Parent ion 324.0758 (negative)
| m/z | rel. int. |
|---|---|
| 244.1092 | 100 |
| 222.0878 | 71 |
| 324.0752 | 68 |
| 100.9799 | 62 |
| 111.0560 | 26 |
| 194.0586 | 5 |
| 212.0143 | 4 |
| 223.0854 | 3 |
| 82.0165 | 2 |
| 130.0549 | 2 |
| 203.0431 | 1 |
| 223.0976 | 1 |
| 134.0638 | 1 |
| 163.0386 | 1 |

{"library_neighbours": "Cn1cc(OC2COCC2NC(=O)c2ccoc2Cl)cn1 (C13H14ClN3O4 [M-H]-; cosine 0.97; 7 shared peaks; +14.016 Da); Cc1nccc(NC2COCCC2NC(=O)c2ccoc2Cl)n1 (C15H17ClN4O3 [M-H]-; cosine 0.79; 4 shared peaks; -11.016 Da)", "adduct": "[M-H]-", "candidate_formulas": "C14H16ClN3O4 (+0.4 ppm), C9H13F2N5O6 (-1.0 ppm), C9H19ClF3N3O2S (-2.4 ppm), C8H17F2NO10 (+3.2 ppm), C9H13F6N3O3 (-9.3 ppm); 65 CHNOPSFCl formulas within 10 ppm", "formula": "C14H16ClN3O4", "fragments": "244.1092 C13H14N3O2-; 222.0878 C10H12N3O3-; 111.0560 C5H7N2O-; 100.9799 C4H2ClO-", "groups": "amide, furan, pyrazole, aryl chloride", "smiles": "CCn1cc(OC2COCC2NC(=O)c2ccoc2Cl)cn1", "instrument": "Bruker timsTOF Pro 2", "collision_energy": "stepped 20/40/60 eV", "ccs": "169.2"}
